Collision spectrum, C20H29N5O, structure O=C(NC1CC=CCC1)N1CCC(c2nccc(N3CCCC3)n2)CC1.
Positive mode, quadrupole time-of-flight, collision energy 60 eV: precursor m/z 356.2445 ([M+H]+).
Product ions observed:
160.088 / 163; 174.103 / 120; 187.112 / 151; 188.119 / 335; 189.126 / 204; 190.134 / 135; 200.119 / 156; 201.126 / 192; 202.134 / 285; 214.135 / 143; 216.150 / 999; 259.156 / 257
